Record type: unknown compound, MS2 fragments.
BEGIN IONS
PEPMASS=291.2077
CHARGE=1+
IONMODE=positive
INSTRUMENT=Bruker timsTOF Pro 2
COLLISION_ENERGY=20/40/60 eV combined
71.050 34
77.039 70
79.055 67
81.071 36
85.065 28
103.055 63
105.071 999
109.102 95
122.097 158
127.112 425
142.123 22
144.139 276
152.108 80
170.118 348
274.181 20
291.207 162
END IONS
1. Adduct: [M+H]+
2. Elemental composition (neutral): C17H26N2O2
3. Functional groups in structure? urea; benzene ring
4. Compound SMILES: C(CNC(=O)NCc1ccccc1C)CC1CCCCO1
